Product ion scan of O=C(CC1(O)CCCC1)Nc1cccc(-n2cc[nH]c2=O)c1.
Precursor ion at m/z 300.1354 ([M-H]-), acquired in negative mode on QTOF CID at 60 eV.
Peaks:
83.0245  50
90.0330  7
93.0464  9
117.0472  17
119.0604  42
131.0623  24
147.0557  12
174.0678  100
